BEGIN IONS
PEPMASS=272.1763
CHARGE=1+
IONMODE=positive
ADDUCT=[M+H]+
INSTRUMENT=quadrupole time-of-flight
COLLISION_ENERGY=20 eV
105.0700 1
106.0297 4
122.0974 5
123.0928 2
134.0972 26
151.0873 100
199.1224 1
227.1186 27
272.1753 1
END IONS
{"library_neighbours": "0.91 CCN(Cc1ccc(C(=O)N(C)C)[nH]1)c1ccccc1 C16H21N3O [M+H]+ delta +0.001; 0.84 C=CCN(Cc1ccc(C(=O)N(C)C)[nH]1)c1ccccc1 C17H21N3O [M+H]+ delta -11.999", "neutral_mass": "271.1685", "formula": "C16H21N3O", "precursor_ion": "C16H22N3O+", "fragments": "227.1186 C14H15N2O+; 151.0873 C8H11N2O+; 134.0972 C9H12N+; 122.0974 C8H12N+; 106.0297 C6H4NO+", "neutral_losses": "C2H7N (dimethylamine or ethylamine) to 227.1186", "smiles": "Cc1cccc(N(C)Cc2ccc(C(=O)N(C)C)[nH]2)c1"}
